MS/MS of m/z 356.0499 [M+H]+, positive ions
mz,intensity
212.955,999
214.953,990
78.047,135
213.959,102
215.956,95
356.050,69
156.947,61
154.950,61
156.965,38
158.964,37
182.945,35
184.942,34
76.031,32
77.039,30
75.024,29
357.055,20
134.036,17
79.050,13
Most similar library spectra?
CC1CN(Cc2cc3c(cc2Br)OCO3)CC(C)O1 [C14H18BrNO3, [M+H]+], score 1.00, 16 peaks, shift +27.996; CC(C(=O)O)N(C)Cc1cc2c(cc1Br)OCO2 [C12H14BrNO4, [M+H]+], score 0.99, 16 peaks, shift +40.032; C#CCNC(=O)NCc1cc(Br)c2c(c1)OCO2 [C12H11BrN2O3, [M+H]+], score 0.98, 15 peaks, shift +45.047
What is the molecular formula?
C15H18BrNO4
Fragment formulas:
212.955 C8H6BrO2+, 182.945 C7H4BrO+, 156.965 C6H6Br+, 154.950 C6H4Br+, 78.047 C6H6+, 77.039 C6H5+, 76.031 C6H4+
What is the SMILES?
Brc1cc2c(cc1CN1CCOC3CCOCC31)OCO2
Instrument:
Bruker timsTOF Pro 2
Energy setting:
20/40/60 eV combined
CCS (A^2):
166.8
